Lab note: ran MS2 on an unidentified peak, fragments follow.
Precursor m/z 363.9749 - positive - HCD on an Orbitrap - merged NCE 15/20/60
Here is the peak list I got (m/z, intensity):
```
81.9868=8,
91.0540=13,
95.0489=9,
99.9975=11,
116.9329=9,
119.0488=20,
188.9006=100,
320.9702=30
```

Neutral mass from [M+H]+: 363.9749 - 1.0073 = 362.9676 Da.
Allowing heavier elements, C14H10BrN3O2S fits at -0.2 ppm (RDBE 11).
Consistent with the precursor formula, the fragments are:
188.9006 C5H2BrOS+, loss of C9H9N3O
91.0540 C7H7+, loss of C7H4BrN3O2S
81.9868 C4H2S+, loss of C10H9BrN3O2
Assign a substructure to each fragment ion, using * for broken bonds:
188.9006 *C(=O)c1ccc(Br)s1
91.0540 *c1ccc(C)cc1
81.9868 *c1ccc(*)s1
Answer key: KKL-10 (C14H10BrN3O2S); SMILES Cc1ccc(-c2nnc(NC(=O)c3ccc(Br)s3)o2)cc1
